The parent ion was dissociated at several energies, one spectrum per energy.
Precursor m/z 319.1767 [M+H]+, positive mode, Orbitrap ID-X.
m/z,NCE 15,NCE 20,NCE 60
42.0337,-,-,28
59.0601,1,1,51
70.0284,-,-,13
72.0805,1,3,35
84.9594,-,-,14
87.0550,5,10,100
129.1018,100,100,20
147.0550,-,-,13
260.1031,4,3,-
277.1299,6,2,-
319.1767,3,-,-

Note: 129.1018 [C6H13N2O+] is the top peak at low CE, replaced by 87.0550 [C3H7N2O+] once the energy is high.
Fragments	147.0550 C8H7N2O+, 129.1018 C6H13N2O+, 87.0550 C3H7N2O+, 72.0805 C4H10N+, 70.0284 C3H4NO+, 59.0601 C2H7N2+, 42.0337 C2H4N+
Formula	C16H22N4O3
Smiles	CCOc1ccc(-c2noc(CN(CC(N)=O)C(C)C)n2)cc1
